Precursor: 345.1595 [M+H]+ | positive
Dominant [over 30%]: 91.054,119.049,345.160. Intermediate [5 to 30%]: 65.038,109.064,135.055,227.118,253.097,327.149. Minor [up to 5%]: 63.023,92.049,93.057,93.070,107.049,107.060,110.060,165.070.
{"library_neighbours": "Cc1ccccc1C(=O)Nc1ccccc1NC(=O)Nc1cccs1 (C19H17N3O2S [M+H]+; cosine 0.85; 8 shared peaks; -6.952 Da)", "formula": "C22H20N2O2", "precursor_ion": "C22H21N2O2+", "fragments": "253.097 C15H13N2O2+, 119.049 C8H7O+, 91.054 C7H7+", "smiles": "N(C(=O)c1ccccc1C)c1cccc(NC(=O)Cc2ccccc2)c1", "instrument": "Orbitrap ID-X, MSn scans merged into one pseudo-MS2", "collision_energy": "merged NCE 20/30/40/60"}
